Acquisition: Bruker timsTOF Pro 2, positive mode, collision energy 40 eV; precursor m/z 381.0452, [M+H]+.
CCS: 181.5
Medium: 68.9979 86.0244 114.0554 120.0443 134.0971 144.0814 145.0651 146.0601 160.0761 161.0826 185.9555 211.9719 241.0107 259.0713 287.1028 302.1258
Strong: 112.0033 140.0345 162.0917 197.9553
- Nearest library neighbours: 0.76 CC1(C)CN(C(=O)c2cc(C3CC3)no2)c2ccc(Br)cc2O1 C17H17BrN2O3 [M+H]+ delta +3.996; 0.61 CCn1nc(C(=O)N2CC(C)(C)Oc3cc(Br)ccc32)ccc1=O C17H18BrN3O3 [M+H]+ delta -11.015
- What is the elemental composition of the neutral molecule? C16H17BrN2O4
- Major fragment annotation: 259.0713 C13H11N2O4+, 197.9553 C7H5BrNO+, 162.0917 C10H12NO+, 160.0761 C10H10NO+, 140.0345 C6H6NO3+, 134.0971 C9H12N+, 112.0033 C4H2NO3+, 86.0244 C3H4NO2+
- Give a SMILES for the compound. CCOc1cc(C(=O)N2CC(C)(C)Oc3cc(Br)ccc32)on1
